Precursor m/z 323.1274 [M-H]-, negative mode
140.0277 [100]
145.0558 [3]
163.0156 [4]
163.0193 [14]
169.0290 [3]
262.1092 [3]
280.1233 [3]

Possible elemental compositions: C15H20F4O3 (-0.6 ppm), C15H21ClN4O2 (-1.9 ppm), C10H18F2N6O4 (-3.3 ppm), C13H20N6O2S (-6.7 ppm); 48 CHNOPSFCl formulas within 10 ppm
Top-ranked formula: C15H21ClN4O2
Which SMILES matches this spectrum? Cc1cc(Cl)ccc1NC(=O)CN1CCCN(C(N)=O)CC1
Title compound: 4-{[(4-chloro-2-methylphenyl)carbamoyl]methyl}-1,4-diazepane-1-carboxamide
Instrument: Bruker timsTOF Pro 2
Energy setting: 60 eV
Collision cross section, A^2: 178.8
